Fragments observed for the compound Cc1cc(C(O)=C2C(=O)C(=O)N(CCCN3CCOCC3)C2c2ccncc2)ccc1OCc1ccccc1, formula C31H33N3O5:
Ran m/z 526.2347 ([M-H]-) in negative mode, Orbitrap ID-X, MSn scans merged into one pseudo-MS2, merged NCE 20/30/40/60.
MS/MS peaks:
strong (>30%): 107.0500 [C7H7O-] 435.1780 [C24H25N3O5-] 526.2324 [C31H32N3O5-]
medium (5-30%): 65.9981 [C3NO-] 102.0346 [C7H4N-] 145.0405 [C8H5N2O-] 173.0354 [C9H5N2O2-] 197.0968 [C14H13O-] 269.0808 307.0712 [C17H11N2O4-] 322.0943 [C18H14N2O4-] 405.1676
